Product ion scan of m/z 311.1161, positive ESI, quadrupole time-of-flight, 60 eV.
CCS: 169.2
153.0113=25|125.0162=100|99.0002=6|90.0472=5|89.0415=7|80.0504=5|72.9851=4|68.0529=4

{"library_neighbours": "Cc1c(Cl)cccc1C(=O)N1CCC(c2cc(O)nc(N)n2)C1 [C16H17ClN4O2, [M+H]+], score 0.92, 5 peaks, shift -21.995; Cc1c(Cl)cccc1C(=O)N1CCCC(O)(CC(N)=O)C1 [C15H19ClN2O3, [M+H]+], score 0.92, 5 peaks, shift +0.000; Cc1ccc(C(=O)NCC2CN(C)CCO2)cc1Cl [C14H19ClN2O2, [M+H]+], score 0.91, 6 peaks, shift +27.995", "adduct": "[M+H]+", "formula": "C15H19ClN2O3", "fragments": "153.0113 C8H6ClO+; 125.0162 C7H6Cl+; 90.0472 C7H6+; 80.0504 C5H6N+", "smiles": "Cc1cc(Cl)ccc1C(=O)N1CCCC(O)(CC(N)=O)C1"}
